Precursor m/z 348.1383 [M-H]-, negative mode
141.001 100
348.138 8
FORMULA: C17H23N3O3S
SMILES: Cc1cc(NC(=O)CCCS(=O)(=O)c2ccccc2)n(C(C)C)n1
INSTRUMENT: Orbitrap ID-X
COLLISION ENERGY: NCE 20%
